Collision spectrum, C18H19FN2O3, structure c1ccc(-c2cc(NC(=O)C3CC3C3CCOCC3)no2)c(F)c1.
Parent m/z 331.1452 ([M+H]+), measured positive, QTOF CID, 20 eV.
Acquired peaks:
(179.0622 100) [C9H8FN2O+]; (331.1460 97) [C18H20FN2O3+]; (135.0810 66); (153.0915 42) [C9H13O2+]; (107.0860 40) [C8H11+]; (97.0653 38) [C6H9O+]; (79.0541 32) [C6H7+]; (109.0651 30) [C7H9O+]; (233.0727 19) [C12H10FN2O2+]; (93.0703 15) [C7H9+]; (105.0704 15) [C8H9+]; (117.0708 11)
Collision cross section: 184.8
